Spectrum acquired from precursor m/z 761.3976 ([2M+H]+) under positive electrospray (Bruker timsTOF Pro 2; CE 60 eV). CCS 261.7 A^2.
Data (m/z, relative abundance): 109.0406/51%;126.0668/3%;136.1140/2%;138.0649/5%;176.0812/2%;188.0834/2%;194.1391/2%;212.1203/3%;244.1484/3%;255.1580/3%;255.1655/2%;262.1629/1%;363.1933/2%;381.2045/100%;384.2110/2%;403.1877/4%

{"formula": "C20H24N6O2", "smiles": "Cn1cnc(C(=O)N2CCC(C3OCCC3Nc3ccc(C#N)cn3)CC2)c1"}
